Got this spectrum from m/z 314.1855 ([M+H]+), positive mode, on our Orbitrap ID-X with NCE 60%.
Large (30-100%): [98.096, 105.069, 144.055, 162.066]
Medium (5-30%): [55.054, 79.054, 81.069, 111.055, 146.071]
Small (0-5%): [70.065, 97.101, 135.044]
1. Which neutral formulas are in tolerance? C8H21F2N9O2 (-1.3 ppm), C13H23F4N3O (+1.6 ppm), C18H23N3O2 (-2.6 ppm), C10H25ClFN7O (-3.5 ppm); 12 CHNOPSFCl formulas within 5 ppm
2. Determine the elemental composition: C18H23N3O2
3. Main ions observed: 162.066 C8H8N3O+, 146.071 C8H8N3+, 144.055 C8H6N3+, 98.096 C6H12N+, 55.054 C4H7+
4. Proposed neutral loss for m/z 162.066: C10H16O
5. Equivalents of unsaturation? 9
6. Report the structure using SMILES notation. c1(C(=O)OCC)nc(NC2CCCCCC2)c2ccccc2n1
